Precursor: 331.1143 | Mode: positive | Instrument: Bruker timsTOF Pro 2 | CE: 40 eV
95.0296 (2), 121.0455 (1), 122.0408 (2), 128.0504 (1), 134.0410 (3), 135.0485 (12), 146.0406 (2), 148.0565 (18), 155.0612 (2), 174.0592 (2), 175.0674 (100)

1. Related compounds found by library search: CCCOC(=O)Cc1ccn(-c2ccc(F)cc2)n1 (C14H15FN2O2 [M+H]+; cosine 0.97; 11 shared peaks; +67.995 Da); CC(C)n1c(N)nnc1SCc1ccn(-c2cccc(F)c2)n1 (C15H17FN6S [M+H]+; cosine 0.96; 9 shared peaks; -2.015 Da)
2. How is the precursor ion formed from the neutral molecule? [M+H]+
3. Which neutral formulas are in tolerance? C10H19FN2O9 (-1.3 ppm), C15H15FN6S (+2.2 ppm), C14H25ClF2S2 (+4.8 ppm); 71 CHNOPSFCl formulas within 10 ppm
4. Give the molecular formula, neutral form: C15H15FN6S
5. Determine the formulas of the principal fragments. 175.0674 C10H8FN2+
6. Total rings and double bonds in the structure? 11
7. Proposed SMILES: C=CCn1c(N)nnc1SCc1ccn(-c2ccc(F)cc2)n1
